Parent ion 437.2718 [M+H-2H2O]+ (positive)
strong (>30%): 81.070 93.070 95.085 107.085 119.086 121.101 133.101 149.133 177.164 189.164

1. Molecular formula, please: C25H44O6S
2. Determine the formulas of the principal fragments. 189.164 C14H21+; 177.164 C13H21+; 121.101 C9H13+; 119.086 C9H11+; 107.085 C8H11+; 95.085 C7H11+; 93.070 C7H9+; 81.070 C6H9+
3. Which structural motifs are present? alcohol, sulfate ester, steroid-type tetracycle
4. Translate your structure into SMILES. CCC1C(O)C2C3CCC(C(C)CCOS(=O)(=O)O)C3(C)CCC2C2(C)CCC(O)CC12
5. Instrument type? Orbitrap ID-X
6. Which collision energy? merged NCE 20/30/60
